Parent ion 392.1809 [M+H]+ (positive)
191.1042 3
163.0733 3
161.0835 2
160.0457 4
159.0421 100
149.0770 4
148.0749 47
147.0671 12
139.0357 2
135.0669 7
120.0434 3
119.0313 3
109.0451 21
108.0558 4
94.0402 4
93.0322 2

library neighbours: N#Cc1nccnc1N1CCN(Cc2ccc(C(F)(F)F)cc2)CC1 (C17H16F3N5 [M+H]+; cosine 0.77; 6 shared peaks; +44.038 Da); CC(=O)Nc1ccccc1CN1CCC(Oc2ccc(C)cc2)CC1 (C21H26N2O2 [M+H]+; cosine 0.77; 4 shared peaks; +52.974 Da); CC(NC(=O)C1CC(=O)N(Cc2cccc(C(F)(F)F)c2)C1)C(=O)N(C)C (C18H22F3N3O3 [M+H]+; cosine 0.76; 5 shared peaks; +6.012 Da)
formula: C18H20F3N7
fragments: 159.0421 C8H6F3+, 109.0451 C7H6F+
smiles: Cn1nnc2c(N3CCCN(Cc4ccc(C(F)(F)F)cc4)CC3)ncnc21
instrument: Bruker timsTOF Pro 2
collision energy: 60 eV
ccs: 183.6
